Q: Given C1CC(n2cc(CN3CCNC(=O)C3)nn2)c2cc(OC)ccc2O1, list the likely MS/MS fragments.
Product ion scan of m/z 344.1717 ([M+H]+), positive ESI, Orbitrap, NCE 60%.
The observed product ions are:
(55.018,50);(79.054,202);(91.054,65);(95.049,76);(103.054,361);(105.070,723);(107.049,152);(120.057,124);(121.065,90);(131.049,55);(132.057,45);(133.065,23);(135.080,999);(145.065,42);(148.052,82);(163.075,534)
